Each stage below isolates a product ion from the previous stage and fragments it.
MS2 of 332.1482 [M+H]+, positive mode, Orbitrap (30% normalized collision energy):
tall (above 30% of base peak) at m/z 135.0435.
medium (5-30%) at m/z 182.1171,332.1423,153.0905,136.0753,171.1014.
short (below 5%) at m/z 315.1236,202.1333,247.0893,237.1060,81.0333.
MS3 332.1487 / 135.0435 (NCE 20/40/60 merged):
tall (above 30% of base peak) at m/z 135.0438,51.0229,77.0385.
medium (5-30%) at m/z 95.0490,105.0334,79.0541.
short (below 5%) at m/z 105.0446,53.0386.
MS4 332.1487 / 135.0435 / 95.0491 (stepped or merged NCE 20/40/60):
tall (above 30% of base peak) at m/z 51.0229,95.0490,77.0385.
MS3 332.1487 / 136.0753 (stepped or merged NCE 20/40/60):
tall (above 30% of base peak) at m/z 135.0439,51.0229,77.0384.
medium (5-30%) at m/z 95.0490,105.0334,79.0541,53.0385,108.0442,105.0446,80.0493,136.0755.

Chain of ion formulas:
C18H22NO5+, minus C10H15NO3 gives C8H7O2+, minus C2O gives C6H7O+
C18H22NO5+, minus C10H12O4 gives C8H10NO+
Q: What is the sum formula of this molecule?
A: C18H21NO5
Q: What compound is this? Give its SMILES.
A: O1COc2cc(CNC(=O)C34CCC(C)(C(=O)O3)C4(C)C)ccc21
